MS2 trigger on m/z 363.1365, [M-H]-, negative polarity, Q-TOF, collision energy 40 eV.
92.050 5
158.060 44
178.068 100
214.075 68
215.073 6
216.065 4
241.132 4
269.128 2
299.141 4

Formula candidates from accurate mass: C18H21FN2O5 (+0.9 ppm), C13H27F3N2O2S2 (-7.8 ppm), C13H25Cl2F3N4 (+8.1 ppm); 94 CHNOPSFCl formulas within 10 ppm
Which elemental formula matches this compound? C18H21FN2O5
Substructures: carboxylic acid; amide; lactam; benzene ring; aryl fluoride
Give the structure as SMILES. O=C(O)CN(C(=O)c1cc(N2CCCC2=O)ccc1F)C1CCOCC1
